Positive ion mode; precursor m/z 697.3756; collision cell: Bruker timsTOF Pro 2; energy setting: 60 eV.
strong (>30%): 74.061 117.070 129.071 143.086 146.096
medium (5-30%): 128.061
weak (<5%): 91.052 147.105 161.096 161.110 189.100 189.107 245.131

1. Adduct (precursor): [2M+H]+
2. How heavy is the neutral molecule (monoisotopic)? 348.1838
3. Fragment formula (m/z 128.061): C10H8+
4. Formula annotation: C22H24N2O2
5. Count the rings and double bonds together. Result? 12
6. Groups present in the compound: urea, benzene ring
7. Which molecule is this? 3-{1H,1aH,6H,6aH-cyclopropa[a]inden-1-yl}-1-(2-phenyloxan-4-yl)urea
8. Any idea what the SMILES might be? O=C(NC1CCOC(c2ccccc2)C1)NC1C2Cc3ccccc3C21
